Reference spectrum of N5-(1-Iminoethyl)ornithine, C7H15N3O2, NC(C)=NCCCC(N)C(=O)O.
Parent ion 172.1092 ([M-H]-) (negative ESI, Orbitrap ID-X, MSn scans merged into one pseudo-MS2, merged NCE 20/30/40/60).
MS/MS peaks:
m/z (Th) | Abundance | Ion
40.019 | 22 | C2H2N-
41.014 | 29 | CHN2-
57.045 | 143 | C2H5N2-
113.072 | 110 | C5H9N2O-
114.056 | 27 | C5H8NO2-
131.082 | 229 | 
172.109 | 1000 | C7H14N3O2-
